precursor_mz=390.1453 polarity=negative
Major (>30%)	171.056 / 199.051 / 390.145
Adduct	[M-H]-
Candidate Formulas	C15H31Cl2NO6 (-0.7 ppm), C22H21N3O4 (-1.6 ppm), C15H26F4NO4P (-2.5 ppm), C25H23ClFN (+5.8 ppm); 109 CHNOPSFCl formulas within 10 ppm
Formula	C22H21N3O4
Precursor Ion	C22H20N3O4-
Fragments	199.051 C11H7N2O2-, 171.056 C10H7N2O-
Smiles	c12ccccc1c(=O)[nH]c(CCC(=O)N1CCCC1c1ccc3c(c1)OCO3)n2
Instrument	Bruker timsTOF Pro 2
Collision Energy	20/40/60 eV combined
Ccs	195.7
